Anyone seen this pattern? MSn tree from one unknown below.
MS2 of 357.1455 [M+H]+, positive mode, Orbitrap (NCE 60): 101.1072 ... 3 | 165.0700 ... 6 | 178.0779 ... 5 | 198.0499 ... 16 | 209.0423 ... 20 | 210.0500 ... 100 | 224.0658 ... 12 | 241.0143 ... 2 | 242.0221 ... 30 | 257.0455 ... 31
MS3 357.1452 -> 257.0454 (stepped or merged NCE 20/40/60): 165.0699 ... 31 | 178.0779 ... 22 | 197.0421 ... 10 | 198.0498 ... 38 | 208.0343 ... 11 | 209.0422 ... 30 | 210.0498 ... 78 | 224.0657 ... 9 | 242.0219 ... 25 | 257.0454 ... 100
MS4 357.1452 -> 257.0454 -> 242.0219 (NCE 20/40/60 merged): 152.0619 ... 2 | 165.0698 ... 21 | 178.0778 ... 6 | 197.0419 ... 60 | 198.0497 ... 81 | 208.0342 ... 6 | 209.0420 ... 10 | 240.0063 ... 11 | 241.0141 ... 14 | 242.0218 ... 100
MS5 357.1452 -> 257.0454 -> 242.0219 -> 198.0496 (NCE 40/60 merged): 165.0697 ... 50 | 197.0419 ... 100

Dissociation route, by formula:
C20H25N2S2+ -(C5H12N2)-> C15H13S2+ -(CH3)-> C14H10S2+ -(CS)-> C13H10S+
Question: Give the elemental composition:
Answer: C20H24N2S2
Question: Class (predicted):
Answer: Benzothiepins / Dibenzothiepins
Question: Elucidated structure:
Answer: CSc1ccc2c(c1)C(N1CCN(C)CC1)Cc1ccccc1S2
